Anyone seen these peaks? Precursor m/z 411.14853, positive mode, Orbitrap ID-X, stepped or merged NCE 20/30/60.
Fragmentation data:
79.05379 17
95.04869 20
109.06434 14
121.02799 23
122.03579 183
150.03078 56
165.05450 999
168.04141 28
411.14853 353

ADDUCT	[M+H]+
FORMULA	C21H22N4O3S
GROUPS	amide, methoxy, aniline nitrogen, benzene ring, piperazine, thiophene
SMILES	COc1cccc(C(=O)N2CCN(c3ccc(-c4cccs4)nn3)CC2)c1OC
